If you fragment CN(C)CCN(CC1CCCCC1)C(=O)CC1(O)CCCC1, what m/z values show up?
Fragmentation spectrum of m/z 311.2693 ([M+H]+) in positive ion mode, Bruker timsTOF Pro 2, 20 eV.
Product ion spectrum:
266.212/100 C16H28NO2+;311.270/60 C18H35N2O2+;248.201/15 C16H26NO+;182.155/10 C11H20NO+;293.258/7 C18H33N2O+
CCS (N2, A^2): 181.8
